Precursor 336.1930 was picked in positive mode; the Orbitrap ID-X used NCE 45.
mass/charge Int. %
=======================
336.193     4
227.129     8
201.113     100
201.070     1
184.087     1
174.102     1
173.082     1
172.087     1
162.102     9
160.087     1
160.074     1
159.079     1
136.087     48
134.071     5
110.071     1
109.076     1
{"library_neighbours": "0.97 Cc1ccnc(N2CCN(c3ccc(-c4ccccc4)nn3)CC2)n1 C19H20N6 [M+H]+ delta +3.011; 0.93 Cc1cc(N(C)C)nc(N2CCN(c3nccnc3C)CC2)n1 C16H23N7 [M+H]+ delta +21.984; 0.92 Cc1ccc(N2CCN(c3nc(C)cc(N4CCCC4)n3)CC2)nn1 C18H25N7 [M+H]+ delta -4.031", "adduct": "[M+H]+", "neutral_mass": "335.1858", "formula": "C18H21N7", "precursor_ion": "C18H22N7+", "fragments": "201.113 C11H13N4+, 162.102 C9H12N3+, 136.087 C7H10N3+", "smiles": "c1(C2CC2)cc2c(N3CCN(c4nccc(C)n4)CC3)nccn2n1"}
